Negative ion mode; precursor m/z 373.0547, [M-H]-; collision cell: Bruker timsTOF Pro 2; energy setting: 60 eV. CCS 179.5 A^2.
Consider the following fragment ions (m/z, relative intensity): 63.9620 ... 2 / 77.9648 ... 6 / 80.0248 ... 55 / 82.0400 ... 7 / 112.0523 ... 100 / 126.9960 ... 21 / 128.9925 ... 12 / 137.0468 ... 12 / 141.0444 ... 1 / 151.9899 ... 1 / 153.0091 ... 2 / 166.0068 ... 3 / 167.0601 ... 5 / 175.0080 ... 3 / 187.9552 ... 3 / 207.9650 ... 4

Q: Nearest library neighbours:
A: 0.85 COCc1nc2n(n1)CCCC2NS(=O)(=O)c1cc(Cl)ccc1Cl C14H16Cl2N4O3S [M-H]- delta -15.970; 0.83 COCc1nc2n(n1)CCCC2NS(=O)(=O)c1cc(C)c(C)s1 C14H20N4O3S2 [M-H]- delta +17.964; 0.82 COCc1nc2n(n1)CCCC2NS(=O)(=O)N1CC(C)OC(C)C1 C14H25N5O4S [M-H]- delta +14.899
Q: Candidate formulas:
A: C17H17F3O2S2 (-0.6 ppm), C11H10F3N8O2P (+0.9 ppm), C14H16ClFN4O3S (+1.1 ppm), C13H24Cl2N2O2S2 (-9.8 ppm); 183 CHNOPSFCl formulas within 10 ppm
Q: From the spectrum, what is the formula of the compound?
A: C14H16ClFN4O3S
Q: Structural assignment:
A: COCc1nc2n(n1)CCCC2NS(=O)(=O)c1cccc(Cl)c1F
